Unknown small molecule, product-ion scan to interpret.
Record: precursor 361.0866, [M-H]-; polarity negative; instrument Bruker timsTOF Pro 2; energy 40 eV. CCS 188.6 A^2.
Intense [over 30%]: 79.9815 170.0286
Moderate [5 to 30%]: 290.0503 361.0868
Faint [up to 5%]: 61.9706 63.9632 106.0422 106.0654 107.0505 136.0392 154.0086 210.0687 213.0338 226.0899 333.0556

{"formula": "C17H18N2O5S", "smiles": "O=S(N)(=O)c1ccc(C)c(C(=O)NCc2ccc3c(c2)OCCO3)c1"}
